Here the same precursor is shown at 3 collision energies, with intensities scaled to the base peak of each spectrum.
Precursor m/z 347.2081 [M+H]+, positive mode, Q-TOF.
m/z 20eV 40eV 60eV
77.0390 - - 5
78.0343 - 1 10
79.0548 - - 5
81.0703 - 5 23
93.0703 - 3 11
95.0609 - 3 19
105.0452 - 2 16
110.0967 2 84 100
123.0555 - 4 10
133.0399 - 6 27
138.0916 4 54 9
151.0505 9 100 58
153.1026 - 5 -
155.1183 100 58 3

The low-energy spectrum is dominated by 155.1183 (C8H15N2O+), the high-energy spectrum by 110.0967 (C7H12N+).
FRAGMENTS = 155.1183 C8H15N2O+; 151.0505 C7H7N2O2+; 138.0916 C8H12NO+; 133.0399 C7H5N2O+; 123.0555 C6H7N2O+; 110.0967 C7H12N+; 105.0452 C6H5N2+; 95.0609 C5H7N2+
FORMULA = C18H26N4O3
SMILES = Cc1cnc(OC(C)C)c(NC(=O)N2CC3CCCC3(C(N)=O)C2)c1
